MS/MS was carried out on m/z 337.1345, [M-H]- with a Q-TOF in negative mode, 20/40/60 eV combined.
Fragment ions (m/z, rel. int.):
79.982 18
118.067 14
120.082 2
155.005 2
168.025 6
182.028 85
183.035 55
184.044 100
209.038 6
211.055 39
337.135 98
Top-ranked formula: C15H22N4O3S
Proposed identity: 3-(1-{[(3-tert-butyl-1,2,4-oxadiazol-5-yl)methyl]amino}ethyl)benzene-1-sulfonamide
Propose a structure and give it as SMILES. CC(NCc1nc(C(C)(C)C)no1)c1cccc(S(N)(=O)=O)c1
